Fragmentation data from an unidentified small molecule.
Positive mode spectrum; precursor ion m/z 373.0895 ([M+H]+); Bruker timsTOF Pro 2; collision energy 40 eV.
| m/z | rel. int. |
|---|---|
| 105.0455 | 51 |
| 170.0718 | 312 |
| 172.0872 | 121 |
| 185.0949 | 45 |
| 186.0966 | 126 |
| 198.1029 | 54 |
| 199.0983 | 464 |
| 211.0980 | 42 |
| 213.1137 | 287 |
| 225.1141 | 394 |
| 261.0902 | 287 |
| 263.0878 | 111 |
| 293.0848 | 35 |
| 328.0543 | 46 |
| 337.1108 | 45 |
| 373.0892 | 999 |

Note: [M+H]+ assumed; M = 373.0895 - 1.0073 = 372.0822 Da.
For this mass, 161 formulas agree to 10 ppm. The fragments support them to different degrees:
C15H18ClFN4O2S -0.2 ppm, 100%
C13H12ClF3N8 -0.9 ppm, 100%
C18H17ClN4OS +2.9 ppm, 100%
Peak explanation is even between C18H17ClN4OS and C13H12ClF3N8. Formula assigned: C18H17ClN4OS (+2.9 ppm, RDBE 12).
What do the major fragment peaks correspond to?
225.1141 C13H13N4+, loss of C5H5ClOS
213.1137 C12H13N4+, loss of C6H5ClOS
199.0983 C11H11N4+, loss of C7H7ClOS
172.0872 C10H10N3+, loss of C8H8ClNOS
170.0718 C10H8N3+, loss of C8H10ClNOS
Candidate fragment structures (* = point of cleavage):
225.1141 *CCN(C*)c1cc(C)nc(-c2cccnc2)n1
172.0872 *c1cc(C)nc(-c2cccnc2)n1
170.0718 *c1cc(C)nc(-c2cccnc2)n1
Record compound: 2-(5-chlorothiophen-2-yl)-4-[6-methyl-2-(pyridin-3-yl)pyrimidin-4-yl]morpholine [C18H17ClN4OS] Cc1cc(N2CCOC(c3ccc(Cl)s3)C2)nc(-c2cccnc2)n1
A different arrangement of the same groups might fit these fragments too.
